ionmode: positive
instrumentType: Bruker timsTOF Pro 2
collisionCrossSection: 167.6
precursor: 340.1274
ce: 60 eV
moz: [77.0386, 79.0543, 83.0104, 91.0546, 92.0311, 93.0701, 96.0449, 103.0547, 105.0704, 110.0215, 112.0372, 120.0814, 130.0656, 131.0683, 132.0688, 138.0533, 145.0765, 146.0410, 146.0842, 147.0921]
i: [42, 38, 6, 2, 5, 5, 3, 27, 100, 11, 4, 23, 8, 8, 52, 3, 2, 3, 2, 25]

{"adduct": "[M+H]+", "neutral_mass": "339.1195", "diagnostic_ions": "77.0386 = phenyl", "formula": "C16H16F3N3O2", "groups": "lactam, benzene ring, trifluoromethyl", "name": "4-{3-[(4-methylphenyl)methyl]-1,2,4-oxadiazol-5-yl}-1-(2,2,2-trifluoroethyl)pyrrolidin-2-one", "smiles": "Cc1ccc(Cc2noc(C3CC(=O)N(CC(F)(F)F)C3)n2)cc1"}
